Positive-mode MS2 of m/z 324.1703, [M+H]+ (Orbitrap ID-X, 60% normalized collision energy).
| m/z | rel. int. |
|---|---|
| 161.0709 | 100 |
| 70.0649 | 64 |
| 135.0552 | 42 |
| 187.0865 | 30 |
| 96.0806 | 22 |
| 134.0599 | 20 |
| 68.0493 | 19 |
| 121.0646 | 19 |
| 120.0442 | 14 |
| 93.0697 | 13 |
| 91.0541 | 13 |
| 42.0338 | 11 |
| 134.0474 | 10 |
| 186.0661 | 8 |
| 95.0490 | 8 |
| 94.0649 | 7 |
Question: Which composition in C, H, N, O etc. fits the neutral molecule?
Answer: C19H21N3O2
Question: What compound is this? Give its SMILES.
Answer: c1ccccc1OCCN1CCN(c2nc3ccccc3o2)CC1
Question: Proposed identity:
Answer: 2-[4-(2-Phenoxyethyl)piperazin-1-yl]-1,3-benzoxazole
